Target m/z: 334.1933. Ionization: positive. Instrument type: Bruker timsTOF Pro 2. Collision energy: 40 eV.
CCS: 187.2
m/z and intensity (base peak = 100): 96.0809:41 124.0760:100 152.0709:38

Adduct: [M+H]+
Formula: C18H24FN3O2
Smiles: CCCc1nc(C)c(C(=O)NCC(c2cccc(F)c2)N(C)C)o1
